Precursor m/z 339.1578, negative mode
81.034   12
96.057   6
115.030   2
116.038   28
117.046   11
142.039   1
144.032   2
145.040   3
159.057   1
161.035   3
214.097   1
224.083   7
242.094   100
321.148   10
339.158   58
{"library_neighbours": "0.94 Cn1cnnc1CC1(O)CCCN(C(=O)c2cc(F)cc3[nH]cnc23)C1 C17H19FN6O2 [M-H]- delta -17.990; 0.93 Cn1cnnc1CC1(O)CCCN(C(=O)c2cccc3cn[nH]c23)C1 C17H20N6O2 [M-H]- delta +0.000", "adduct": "[M-H]-", "neutral_mass": "340.1648", "candidate_formulas": "C17H20N6O2 (+0.9 ppm), C9H21F5N6O2 (+1.4 ppm), C25H21F (+6.9 ppm); 48 CHNOPSFCl formulas within 10 ppm", "formula": "C17H20N6O2", "smiles": "c1(C(=O)N2CCCC(O)(Cc3nncn3C)C2)cccc2[nH]cnc12", "instrument": "Bruker timsTOF Pro 2", "collision_energy": "20/40/60 eV combined", "ccs": "177.6"}
